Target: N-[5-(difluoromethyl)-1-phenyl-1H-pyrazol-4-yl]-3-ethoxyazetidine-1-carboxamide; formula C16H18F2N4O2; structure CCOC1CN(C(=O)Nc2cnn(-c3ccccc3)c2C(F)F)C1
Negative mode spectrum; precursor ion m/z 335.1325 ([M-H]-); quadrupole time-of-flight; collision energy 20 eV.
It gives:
119.0252 <9> / 141.0453 <6> "C9H5N2-" / 194.0713 <10> / 196.0518 <12> "C11H6N3O-" /
214.0784 <12> / 221.0840 <32> "C10H10FN4O-" / 222.0672 <9> "C13H8N3O-" / 239.0940 <4> "C13H11N4O-" /
249.0789 <46> / 288.1139 <9> "C15H15FN3O2-" / 335.1336 <100> "C16H17F2N4O2-"
